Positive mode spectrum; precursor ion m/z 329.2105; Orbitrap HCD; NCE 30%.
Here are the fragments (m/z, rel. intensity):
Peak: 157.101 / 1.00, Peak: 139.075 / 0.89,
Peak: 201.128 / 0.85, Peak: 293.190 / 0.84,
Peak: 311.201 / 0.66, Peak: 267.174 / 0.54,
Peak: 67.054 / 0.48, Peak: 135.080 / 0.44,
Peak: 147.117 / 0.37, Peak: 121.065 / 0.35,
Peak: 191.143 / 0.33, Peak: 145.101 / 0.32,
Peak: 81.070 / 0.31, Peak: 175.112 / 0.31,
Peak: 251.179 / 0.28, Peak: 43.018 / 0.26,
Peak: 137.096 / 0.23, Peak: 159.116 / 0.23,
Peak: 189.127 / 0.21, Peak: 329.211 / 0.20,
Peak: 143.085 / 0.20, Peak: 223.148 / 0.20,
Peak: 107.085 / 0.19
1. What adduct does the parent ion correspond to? [M+H-H2O]+
2. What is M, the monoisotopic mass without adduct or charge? 346.2144
3. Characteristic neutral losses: H2O (water) to 311.201; H4O2 (two waters) to 293.190
4. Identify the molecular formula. C21H30O4
5. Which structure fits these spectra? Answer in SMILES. CC(=O)C1=CCC2C3CC=C4CC(O)CC(O)C4(C)C3C(O)CC12C
